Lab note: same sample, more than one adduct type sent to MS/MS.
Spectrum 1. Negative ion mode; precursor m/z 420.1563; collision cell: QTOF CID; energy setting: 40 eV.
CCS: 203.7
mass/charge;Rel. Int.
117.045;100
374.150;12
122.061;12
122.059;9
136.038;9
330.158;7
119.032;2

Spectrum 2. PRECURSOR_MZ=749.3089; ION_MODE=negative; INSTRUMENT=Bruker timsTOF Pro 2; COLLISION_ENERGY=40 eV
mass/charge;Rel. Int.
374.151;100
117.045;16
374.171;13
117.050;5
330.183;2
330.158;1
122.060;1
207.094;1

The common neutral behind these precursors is 375.1581 from 420.1563 as [M+HCOO]-, 375.1581 from 749.3089 as [2M-H]-.
MolecularFormula: C22H21N3O3. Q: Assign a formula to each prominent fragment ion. from the [M+HCOO]- precursor, 374.150 C22H20N3O3-, 330.158 C21H20N3O-, 122.061 C7H8NO-, 117.045 C7H5N2-. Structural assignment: O=C(O)C12CC(C(=O)NCc3cccc(Cn4cnc5ccccc54)c3)(C1)C2.
